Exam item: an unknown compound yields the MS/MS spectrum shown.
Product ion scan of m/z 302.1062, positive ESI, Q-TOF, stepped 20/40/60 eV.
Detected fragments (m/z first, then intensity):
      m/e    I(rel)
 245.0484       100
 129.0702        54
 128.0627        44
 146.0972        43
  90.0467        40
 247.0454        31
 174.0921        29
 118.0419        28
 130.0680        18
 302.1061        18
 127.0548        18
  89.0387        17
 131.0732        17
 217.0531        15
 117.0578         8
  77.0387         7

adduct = [M+H]+
neutral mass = 301.0982
precursor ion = C16H17ClN3O+
fragments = 245.0484 C13H10ClN2O+; 146.0972 C10H12N+; 90.0467 C7H6+
diagnostic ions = 77.0387 = phenyl
formula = C16H16ClN3O
rdbe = 10
groups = amide; benzene ring; pyridine; aryl chloride
smiles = O=C(NC1CC1)c1ccc(CNc2ccc(Cl)cn2)cc1
